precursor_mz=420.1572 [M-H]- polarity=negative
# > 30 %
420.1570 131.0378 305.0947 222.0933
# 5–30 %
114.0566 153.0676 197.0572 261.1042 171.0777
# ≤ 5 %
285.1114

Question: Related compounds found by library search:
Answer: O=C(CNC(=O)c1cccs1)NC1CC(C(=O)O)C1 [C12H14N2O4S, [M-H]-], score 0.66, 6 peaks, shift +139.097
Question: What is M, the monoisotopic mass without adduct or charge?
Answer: 421.1638
Question: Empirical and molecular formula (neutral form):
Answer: C23H23N3O5
Question: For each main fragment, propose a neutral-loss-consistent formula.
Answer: 305.0947 C18H13N2O3-; 222.0933 C15H12NO-; 153.0676 C7H9N2O2-; 131.0378 C8H5NO-; 114.0566 C5H8NO2-
Question: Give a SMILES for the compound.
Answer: O=C(O)C1CCCN1C(=O)CNC(=O)C1c2ccccc2C(=O)N1Cc1ccccc1
Question: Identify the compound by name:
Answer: 1-{2-[(2-benzyl-3-oxo-2,3-dihydro-1H-isoindol-1-yl)formamido]acetyl}pyrrolidine-2-carboxylic acid
Question: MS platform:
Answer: Bruker timsTOF Pro 2
Question: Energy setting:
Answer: 20/40/60 eV combined
Question: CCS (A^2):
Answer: 199.2
